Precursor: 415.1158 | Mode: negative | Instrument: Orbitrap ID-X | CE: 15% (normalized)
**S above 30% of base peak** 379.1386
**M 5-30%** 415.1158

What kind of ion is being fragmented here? [M+Cl]-. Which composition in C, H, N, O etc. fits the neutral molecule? C18H19F3N4O2. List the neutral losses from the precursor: ClH (hydrogen chloride) to 379.1386. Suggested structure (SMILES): CNC(=O)C1(NC(=O)c2cccc(-n3nccc3C(F)(F)F)c2)CCCC1.
